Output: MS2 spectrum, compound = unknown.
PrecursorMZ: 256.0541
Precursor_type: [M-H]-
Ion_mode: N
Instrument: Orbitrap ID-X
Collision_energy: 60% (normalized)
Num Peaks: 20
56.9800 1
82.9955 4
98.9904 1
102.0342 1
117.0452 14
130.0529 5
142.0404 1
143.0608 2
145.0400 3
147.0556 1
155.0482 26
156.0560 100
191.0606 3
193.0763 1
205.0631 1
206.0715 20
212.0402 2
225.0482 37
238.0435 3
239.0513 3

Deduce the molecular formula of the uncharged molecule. C13H11N3OS
Present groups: benzene ring, thiophene, imidazole
Output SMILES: s1cccc1C(Cc1nc2ccccc2[nH]1)=NO
